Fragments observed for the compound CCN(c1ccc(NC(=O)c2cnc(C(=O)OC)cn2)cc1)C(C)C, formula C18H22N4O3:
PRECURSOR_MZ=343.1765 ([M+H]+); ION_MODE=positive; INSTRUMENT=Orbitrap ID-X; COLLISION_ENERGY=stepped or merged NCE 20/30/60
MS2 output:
107.0602;30
121.0758;53
135.0915;33
136.0992;55
147.0551;33
225.0773;59
272.0906;25
283.1191;73
285.0984;21
300.1220;97
301.1299;100
343.1762;96
